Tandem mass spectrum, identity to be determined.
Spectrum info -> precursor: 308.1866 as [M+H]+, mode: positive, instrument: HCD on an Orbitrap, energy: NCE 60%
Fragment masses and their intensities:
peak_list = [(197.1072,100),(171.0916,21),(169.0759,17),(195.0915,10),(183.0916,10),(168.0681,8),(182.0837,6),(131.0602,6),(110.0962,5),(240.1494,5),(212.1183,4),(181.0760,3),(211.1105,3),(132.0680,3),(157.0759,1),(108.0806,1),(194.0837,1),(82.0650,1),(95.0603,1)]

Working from [M+H]+: M = 308.1866 - 1.0073 = 307.1793 Da.
With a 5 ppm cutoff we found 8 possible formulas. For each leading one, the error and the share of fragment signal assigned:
C18H21N5 -1.2 ppm, 100%
C17H25NO4 +3.1 ppm, 4%
C15H22FN5O -4.9 ppm, 27%
Most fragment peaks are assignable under C18H21N5, so it is kept (-1.2 ppm, RDBE 11).
Peak-by-peak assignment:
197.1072 C13H13N2+, loss of C5H9N3
195.0915 C13H11N2+, loss of C5H11N3
183.0916 C12H11N2+, loss of C6H11N3
182.0837 C12H10N2+, loss of C6H12N3
171.0916 C11H11N2+, loss of C7H11N3
169.0759 C11H9N2+, loss of C7H13N3
168.0681 C11H8N2+, loss of C7H14N3
131.0602 C8H7N2+, loss of C10H15N3
110.0962 C7H12N+, loss of C11H10N4
Fragment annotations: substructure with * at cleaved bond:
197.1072 *CCC(CC*)c1ccc2cccnc2n1
195.0915 *CCC(CC*)c1ccc2cccnc2n1
131.0602 *c1ccc2cccnc2n1
110.0962 *CCN1CCC(*)CC1
Verdict: 2-{1-[2-(1H-pyrazol-1-yl)ethyl]piperidin-4-yl}-1,8-naphthyridine, formula C18H21N5, SMILES c12ncccc1ccc(C1CCN(CCn3cccn3)CC1)n2.
